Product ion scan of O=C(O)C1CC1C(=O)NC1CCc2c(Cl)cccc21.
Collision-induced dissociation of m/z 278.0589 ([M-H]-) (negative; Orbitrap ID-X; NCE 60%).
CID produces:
strong (>30%): 41.998 [CNO-] 84.045 [C4H6NO-] 149.016 [C9H6Cl-]
